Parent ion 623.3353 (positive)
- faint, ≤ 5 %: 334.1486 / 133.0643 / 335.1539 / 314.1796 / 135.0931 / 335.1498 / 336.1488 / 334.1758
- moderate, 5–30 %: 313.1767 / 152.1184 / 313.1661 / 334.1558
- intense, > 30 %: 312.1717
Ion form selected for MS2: [2M+H]+. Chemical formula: C18H21N3O2. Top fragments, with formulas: 312.1717 C18H22N3O2+, 152.1184 C8H14N3+. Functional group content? amide, benzene ring, piperidine, pyrazole. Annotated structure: O=C(Cc1ccc2c(c1)CCO2)N1CCCC(c2ccn[nH]2)C1. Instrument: Bruker timsTOF Pro 2. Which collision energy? 40 eV. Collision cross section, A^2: 248.8.
